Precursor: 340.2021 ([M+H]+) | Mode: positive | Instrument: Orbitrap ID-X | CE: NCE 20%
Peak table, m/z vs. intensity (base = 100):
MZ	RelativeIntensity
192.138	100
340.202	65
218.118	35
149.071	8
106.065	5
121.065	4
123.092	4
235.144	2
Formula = C20H25N3O2
Smiles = COc1ccccc1CC1CCCN1C(=O)NCCc1cccnc1
